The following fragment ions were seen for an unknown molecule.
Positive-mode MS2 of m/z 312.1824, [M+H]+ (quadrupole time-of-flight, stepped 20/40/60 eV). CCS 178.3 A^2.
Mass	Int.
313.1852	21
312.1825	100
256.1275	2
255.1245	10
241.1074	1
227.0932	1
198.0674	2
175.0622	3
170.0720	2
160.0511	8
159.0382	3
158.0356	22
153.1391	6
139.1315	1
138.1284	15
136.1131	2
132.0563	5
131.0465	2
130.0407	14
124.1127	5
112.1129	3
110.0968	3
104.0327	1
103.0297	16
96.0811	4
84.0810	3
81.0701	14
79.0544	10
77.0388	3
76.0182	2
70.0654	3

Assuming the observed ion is [M+H]+, M is 312.1824 - 1.0073 = 311.1751 Da.
Entry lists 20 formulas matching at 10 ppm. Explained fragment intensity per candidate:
C9H23ClFN9 +0.7 ppm, 54%
C17H21N5O +1.6 ppm, 83%
C14H22FN5O2 -2.0 ppm, 51%
C17H21N5O (+1.6 ppm, RDBE 10) gives the best fit to the product ions.
Working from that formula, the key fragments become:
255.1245 C14H15N4O+, loss of C3H7N
158.0356 C8H4N3O+, loss of C9H18N2
138.1284 C9H16N+, loss of C8H6N4O
130.0407 C7H4N3+, loss of C10H18N2O
81.0701 C6H9+, loss of C11H13N5O
Substructures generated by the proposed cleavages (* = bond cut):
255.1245 *CCCCC(*)CNC(=O)c1cnc2nccnc2c1
158.0356 *C(=O)c1cnc2nccnc2c1
138.1284 *CC1CCCCN1C1CC1
130.0407 *c1cnc2nccnc2c1
Taken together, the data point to N-[(1-cyclopropylpiperidin-2-yl)methyl]pyrido[2,3-b]pyrazine-7-carboxamide (C17H21N5O; C1CC1N1CCCCC1CNC(=O)c1cnc2nccnc2c1).
